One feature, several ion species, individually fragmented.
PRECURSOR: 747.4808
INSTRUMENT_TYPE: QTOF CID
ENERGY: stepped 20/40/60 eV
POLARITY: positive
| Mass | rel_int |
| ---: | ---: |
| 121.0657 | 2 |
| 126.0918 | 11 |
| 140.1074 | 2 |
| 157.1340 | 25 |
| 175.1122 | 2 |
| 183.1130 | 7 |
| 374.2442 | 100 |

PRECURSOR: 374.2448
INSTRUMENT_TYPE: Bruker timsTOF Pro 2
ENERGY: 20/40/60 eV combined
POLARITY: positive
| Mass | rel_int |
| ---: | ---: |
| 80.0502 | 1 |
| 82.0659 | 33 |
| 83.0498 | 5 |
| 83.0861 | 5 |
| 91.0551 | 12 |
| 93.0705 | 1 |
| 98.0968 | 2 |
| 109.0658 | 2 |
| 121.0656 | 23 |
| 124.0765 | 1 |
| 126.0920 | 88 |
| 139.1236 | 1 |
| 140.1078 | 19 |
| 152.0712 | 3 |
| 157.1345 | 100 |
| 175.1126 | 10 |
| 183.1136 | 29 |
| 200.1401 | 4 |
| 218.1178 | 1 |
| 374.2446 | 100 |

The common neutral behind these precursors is 373.2368 from 747.4808 as [2M+H]+; 373.2375 from 374.2448 as [M+H]+.
Q: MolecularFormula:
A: C21H31N3O3
Q: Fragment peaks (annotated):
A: from the [M+H]+ precursor, 183.1136 C9H15N2O2+, 157.1345 C8H17N2O+, 126.0920 C7H12NO+, 121.0656 C8H9O+, 82.0659 C5H8N+
Q: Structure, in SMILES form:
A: CNC(=O)CC1CCN(C(=O)NCC2(c3ccccc3OC)CCC2)CC1
